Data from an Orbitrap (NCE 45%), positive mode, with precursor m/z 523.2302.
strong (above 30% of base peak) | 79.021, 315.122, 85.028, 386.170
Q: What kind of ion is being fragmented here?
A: [M+Na]+
Q: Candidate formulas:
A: C28H36O8 (-0.1 ppm), C21H36N6O6S (-1.4 ppm), C18H38Cl2F4N6O (-2.1 ppm), C21H42ClFN4O2S2 (-2.4 ppm), C22H32N10O2S (-4.1 ppm); 115 CHNOPSFCl formulas within 5 ppm
Q: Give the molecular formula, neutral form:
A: C28H36O8
Q: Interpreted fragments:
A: 386.170 C20H27NaO6+; 315.122 C18H19O5+; 85.028 C4H5O2+
Q: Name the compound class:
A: Tannins
Q: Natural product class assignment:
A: Shikimates and Phenylpropanoids / Lignans
Q: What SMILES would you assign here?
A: CC=C(C)C(=O)Oc1c(OC)c(OC)cc2c1-c1c(cc(OC)c(OC)c1OC)CC(C)(O)C(C)C2
Q: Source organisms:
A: Schisandra chinensis
